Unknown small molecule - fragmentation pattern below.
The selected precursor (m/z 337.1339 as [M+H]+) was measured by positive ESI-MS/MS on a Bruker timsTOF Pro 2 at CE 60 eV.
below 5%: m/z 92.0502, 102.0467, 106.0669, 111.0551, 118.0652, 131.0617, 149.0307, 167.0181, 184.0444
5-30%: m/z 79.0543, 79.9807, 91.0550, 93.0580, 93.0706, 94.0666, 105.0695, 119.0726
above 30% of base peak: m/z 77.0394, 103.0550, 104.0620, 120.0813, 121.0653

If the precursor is [M+H]+, then M = 337.1339 - 1.0073 = 336.1266 Da.
Taking C15H20N4O3S from the 63 candidates at 10 ppm (+3.0 ppm error, RDBE 8).
Can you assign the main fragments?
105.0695 C8H9+, loss of C7H12N4O3S
104.0620 C8H8+, loss of C7H13N4O3S
103.0550 C8H7+, loss of C7H14N4O3S
91.0550 C7H7+, loss of C8H14N4O3S; benzyl/tropylium
79.9807 H2NO2S+, loss of C15H19N3O
79.0543 C6H7+, loss of C9H14N4O3S
77.0394 C6H5+, loss of C9H16N4O3S; phenyl
Pretty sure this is 4-(1-{[(3-cyclopropyl-1,2,4-oxadiazol-5-yl)methyl](methyl)amino}ethyl)benzene-1-sulfonamide, C15H20N4O3S, SMILES CC(c1ccc(S(N)(=O)=O)cc1)N(C)Cc1nc(C2CC2)no1.
Note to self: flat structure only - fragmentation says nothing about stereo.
